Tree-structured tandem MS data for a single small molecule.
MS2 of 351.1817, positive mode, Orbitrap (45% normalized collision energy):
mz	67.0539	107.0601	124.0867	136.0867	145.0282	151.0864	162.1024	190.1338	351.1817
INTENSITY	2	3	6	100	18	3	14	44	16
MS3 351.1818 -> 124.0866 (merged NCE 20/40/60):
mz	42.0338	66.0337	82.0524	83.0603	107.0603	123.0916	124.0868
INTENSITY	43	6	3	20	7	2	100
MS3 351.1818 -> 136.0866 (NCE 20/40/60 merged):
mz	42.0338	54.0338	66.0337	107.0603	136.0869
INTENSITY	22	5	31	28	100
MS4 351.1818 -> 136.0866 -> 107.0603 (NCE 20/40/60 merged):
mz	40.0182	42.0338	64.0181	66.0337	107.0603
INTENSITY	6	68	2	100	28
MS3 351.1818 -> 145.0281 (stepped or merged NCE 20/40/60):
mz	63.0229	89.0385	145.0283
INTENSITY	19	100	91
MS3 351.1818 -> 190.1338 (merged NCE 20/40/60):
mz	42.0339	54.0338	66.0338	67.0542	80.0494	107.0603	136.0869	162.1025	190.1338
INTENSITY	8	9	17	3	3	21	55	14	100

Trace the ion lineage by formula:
C20H23N4O2+ -(C14H13NO2)-> C6H10N3+
C20H23N4O2+ -(C13H13NO2)-> C7H10N3+ -(CH3N)-> C6H7N2+
C20H23N4O2+ -(C11H18N4)-> C9H5O2+
C20H23N4O2+ -(C9H7NO2)-> C11H16N3+
{"adduct": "[M+H]+", "formula": "C20H22N4O2", "smiles": "Cc1cc(N2CCC(NC(=O)c3cc4ccccc4o3)CC2)nc(C)n1"}
